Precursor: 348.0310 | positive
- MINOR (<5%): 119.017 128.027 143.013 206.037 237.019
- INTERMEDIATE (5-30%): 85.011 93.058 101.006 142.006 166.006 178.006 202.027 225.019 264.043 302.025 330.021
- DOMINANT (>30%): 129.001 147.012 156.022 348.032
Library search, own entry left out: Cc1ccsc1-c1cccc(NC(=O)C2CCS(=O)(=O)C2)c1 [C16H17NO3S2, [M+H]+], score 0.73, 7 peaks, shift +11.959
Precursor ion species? [M+H]+
Molecular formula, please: C13H14ClNO6S
Which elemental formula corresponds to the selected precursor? C13H15ClNO6S+
Peak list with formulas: 156.022 C7H7ClNO+, 147.012 C5H7O3S+, 129.001 C5H5O2S+
Substructures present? carboxylic acid, amide, sulfone, benzene ring, aryl chloride
Proposed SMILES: O=C(O)COc1ccc(NC(=O)C2CCS(=O)(=O)C2)cc1Cl
Putative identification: 2-[2-chloro-4-(1,1-dioxo-1lambda6-thiolane-3-amido)phenoxy]acetic acid
MS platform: Bruker timsTOF Pro 2
CE: 20/40/60 eV combined
CCS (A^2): 181.9
